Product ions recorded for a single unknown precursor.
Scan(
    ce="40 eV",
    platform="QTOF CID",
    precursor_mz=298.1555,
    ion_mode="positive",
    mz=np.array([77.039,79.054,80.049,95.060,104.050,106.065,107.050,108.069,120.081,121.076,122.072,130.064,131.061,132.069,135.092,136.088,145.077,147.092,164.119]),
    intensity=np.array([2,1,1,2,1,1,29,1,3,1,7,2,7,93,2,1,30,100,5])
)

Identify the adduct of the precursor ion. [M+H]+. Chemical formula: C17H19N3O2. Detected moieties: amide, phenol, benzene ring, pyrimidine. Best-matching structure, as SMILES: Cc1ccnc(C(NC(=O)Cc2ccc(O)cc2)C2CC2)n1. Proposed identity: N-[cyclopropyl(4-methylpyrimidin-2-yl)methyl]-2-(4-hydroxyphenyl)acetamide.
